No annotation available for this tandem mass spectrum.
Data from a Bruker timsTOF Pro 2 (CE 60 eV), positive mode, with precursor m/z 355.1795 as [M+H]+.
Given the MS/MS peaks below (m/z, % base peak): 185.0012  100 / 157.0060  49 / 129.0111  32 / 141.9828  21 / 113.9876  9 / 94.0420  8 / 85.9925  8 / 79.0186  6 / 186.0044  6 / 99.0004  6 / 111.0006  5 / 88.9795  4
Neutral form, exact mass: 354.1710
What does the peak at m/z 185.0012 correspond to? C8H6ClO3+
What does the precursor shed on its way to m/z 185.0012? C10H22N2
Formula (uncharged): C18H27ClN2O3
Which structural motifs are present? amide, methoxy, secondary amine, benzene ring, piperidine, aryl chloride
Structural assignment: CNC1CCCN(C(=O)c2cc(Cl)c(OCC(C)C)c(OC)c2)C1
